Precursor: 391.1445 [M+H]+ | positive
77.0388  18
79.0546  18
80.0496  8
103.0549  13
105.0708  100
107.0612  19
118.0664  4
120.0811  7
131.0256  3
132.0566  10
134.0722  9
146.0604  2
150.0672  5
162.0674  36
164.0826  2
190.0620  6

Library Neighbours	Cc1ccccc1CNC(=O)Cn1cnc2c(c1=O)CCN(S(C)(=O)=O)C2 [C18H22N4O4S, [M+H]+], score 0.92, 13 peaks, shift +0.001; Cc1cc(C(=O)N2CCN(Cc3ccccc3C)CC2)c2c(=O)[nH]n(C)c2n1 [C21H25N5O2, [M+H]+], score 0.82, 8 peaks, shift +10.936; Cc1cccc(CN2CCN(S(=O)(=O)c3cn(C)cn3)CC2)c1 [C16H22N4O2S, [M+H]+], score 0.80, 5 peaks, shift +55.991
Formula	C18H22N4O4S
Diagnostic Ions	77.0388 = phenyl
Smiles	C1Cc2c(ncn(CC(=O)NCc3ccc(C)cc3)c2=O)CN1S(C)(=O)=O
Instrument	Bruker timsTOF Pro 2
Collision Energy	60 eV
Ccs	201.3
